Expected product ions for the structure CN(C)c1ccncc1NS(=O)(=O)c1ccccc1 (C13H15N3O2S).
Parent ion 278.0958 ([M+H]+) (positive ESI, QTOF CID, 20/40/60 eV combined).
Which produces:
HIGH (>30%)	108.069 [C6H8N2+]	122.072 [C6H8N3+]	278.096 [C13H16N3O2S+]
MID (5-30%)	80.050 [C5H6N+]	93.046 [C5H5N2+]	95.061 [C5H7N2+]	107.061 [C6H7N2+]	137.095
LOW (<5%)	81.058	94.053 [C5H6N2+]	105.045 [C6H5N2+]
